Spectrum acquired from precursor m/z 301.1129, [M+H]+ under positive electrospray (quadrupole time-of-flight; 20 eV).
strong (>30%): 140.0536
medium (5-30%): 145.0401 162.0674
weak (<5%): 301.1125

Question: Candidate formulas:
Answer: C16H22Cl2O (+2.8 ppm), C15H16N4OS (+3.8 ppm), C8H13FN10S (+8.9 ppm), C16H17N2O2P (+9.5 ppm); 42 CHNOPSFCl formulas within 10 ppm
Question: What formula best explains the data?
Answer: C15H16N4OS
Question: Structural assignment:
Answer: Cc1cnc(C(C)(C)NC(=O)c2cccc3cn[nH]c23)s1
